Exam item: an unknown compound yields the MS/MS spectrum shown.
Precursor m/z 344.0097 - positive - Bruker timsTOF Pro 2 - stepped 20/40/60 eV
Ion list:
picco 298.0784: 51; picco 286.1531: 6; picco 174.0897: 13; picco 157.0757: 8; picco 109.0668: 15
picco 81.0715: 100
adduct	[M+H-NH3]+
formula	C14H15BrF2N2O2
smiles	NC(=O)C1CCCCC1NC(=O)c1cc(F)c(F)cc1Br
